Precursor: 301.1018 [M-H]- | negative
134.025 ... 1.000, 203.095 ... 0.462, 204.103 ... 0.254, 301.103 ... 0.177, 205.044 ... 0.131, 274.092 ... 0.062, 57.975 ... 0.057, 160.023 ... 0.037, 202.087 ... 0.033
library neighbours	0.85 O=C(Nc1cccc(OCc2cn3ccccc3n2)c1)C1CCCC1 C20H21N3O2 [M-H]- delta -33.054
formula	C16H18N2O2S
smiles	c1(COc2cccc(NC(=O)C3CCCC3)c2)cscn1
instrument	Orbitrap ID-X
collision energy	NCE 30%
